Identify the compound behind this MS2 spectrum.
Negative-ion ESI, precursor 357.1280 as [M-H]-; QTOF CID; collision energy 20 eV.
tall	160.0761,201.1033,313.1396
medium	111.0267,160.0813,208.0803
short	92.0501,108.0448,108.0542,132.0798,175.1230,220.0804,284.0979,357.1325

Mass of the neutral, [M-H]- basis: 357.1280 + 1.0073 = 358.1353 Da
90 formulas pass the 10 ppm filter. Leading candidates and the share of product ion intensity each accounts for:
C19H22N2O3S +0.5 ppm, 99%
C9H20F2N8O3S +1.6 ppm, 100%
C16H23FN2O4S -2.7 ppm, 100%
C14H17F3N6O2 -3.4 ppm, 100%
Fragments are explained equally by C19H22N2O3S and C14H17F3N6O2; identified formula C19H22N2O3S (+0.5 ppm, RDBE 10).
Working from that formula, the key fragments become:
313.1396 C18H21N2OS-, loss of carbon dioxide (CO2)
208.0803 C11H14NOS-, loss of C8H7NO2
201.1033 C12H13N2O-, loss of C7H8O2S
160.0761 C10H10NO-, loss of C9H11NO2S
111.0267 C6H7S-, loss of C13H14N2O3
Putative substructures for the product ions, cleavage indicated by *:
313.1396 *c1cc(CN(CC)C2CCN(c3ccccc3)C2=O)c(C)s1
201.1033 *N(CC)C1CCN(c2ccccc2)C1=O
160.0761 *C1CCN(c2ccccc2)C1=O
111.0267 *Cc1cc(*)sc1C
Result: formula C19H22N2O3S, SMILES c1ccccc1N1CCC(N(CC)Cc2cc(C(=O)O)sc2C)C1=O
